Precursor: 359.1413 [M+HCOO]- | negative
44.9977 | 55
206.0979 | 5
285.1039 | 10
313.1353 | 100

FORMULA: C18H19FN2O2
RDBE: 10
GROUPS: amide, benzene ring, pyridine, aryl fluoride
SMILES: Cc1ccc(CNC(=O)C2CCOC2c2ccncc2)cc1F
INSTRUMENT: Orbitrap ID-X
COLLISION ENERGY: NCE 20%
